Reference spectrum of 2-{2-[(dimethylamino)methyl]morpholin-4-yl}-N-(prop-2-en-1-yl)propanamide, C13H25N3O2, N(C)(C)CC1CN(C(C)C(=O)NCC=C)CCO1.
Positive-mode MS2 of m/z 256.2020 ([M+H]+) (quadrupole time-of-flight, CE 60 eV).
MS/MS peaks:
70.0654:392 78.0354:232 80.0498:302 83.0611:638 84.0446:482 84.0812:789 85.0892:220 86.0607:364 86.0965:999 88.0774:546 94.0672:269 98.0608:411 99.0683:310 100.0748:364 108.0814:305 126.0921:771
